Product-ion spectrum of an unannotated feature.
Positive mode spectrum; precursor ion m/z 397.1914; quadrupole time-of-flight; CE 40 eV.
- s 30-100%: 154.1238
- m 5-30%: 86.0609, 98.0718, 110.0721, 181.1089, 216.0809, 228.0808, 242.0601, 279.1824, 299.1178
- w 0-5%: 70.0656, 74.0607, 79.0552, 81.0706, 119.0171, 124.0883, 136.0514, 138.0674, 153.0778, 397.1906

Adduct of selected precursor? [M+H]+
Molecular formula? C18H28N4O4S
Name: N-[1-(1,1-dioxo-1lambda6-thiolan-3-yl)-3-methyl-1H-pyrazol-5-yl]-2-{6-oxa-9-azaspiro[3.6]decan-9-yl}acetamide
Structure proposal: Cc1cc(NC(=O)CN2CCOCC3(CCC3)C2)n(C2CCS(=O)(=O)C2)n1
